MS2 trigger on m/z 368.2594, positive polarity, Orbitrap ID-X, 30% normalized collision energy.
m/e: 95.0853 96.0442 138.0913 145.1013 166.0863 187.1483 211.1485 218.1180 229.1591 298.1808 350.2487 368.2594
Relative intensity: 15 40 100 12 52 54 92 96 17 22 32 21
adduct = [M+H-2H2O]+
formula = C24H37NO4
fragments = 218.1180 C13H16NO2+, 211.1485 C16H19+, 96.0442 C5H6NO+
class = Isoindolines
smiles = COC1CC(=O)C23C(=O)NC(CC(C)C)C2C(C)C(C)=CC3C=C(C)CCC1O
